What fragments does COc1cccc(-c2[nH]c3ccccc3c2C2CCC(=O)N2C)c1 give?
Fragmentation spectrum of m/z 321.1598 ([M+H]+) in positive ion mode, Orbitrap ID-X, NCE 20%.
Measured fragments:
| m/z | rel. int. |
|---|---|
| 248.1071 | 9 |
| 262.1225 | 12 |
| 290.1176 | 100 |
| 321.1586 | 45 |
